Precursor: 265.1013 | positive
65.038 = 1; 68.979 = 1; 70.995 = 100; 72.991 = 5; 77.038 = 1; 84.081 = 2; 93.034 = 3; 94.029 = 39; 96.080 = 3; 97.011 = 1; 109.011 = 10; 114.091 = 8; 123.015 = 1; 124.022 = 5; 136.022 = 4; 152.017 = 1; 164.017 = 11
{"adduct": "[M+H]+", "candidate_formulas": "C13H16N2O2S (+2.9 ppm), C18H13FO (-3.9 ppm), C10H15ClF2N4 (-4.9 ppm), C11H18FO4P (+5.1 ppm); 25 CHNOPSFCl formulas within 10 ppm", "formula": "C13H16N2O2S", "groups": "alcohol, tertiary amine, piperidine, furan, thiazole", "smiles": "OC1CCCN(Cc2csc(-c3ccco3)n2)C1", "name": "1-{[2-(furan-2-yl)-1,3-thiazol-4-yl]methyl}piperidin-3-ol", "instrument": "Bruker timsTOF Pro 2", "collision_energy": "60 eV", "ccs": "158.8"}
